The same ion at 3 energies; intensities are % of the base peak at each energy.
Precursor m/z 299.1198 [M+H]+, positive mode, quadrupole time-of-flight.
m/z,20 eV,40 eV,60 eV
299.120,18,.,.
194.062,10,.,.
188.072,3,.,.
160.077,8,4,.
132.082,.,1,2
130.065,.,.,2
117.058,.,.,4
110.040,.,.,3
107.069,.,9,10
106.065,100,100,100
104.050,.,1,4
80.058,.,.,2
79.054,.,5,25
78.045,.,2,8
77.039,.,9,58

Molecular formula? C17H15FN2O2
Give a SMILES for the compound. O=C(Nc1ccc(F)cc1)C1CC(=O)N(c2ccccc2)C1
